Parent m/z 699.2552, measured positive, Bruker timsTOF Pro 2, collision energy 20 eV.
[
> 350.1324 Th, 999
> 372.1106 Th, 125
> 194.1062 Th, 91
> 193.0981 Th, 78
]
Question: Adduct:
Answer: [2M+H]+
Question: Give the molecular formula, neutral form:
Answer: C17H17F2N3O3
Question: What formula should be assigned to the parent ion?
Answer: C34H35F4N6O6+
Question: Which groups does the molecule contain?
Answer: amide, methoxy, aniline nitrogen, benzene ring, aryl fluoride
Question: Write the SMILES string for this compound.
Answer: COCC(=O)Nc1cccc(NCC(=O)Nc2ccc(F)c(F)c2)c1
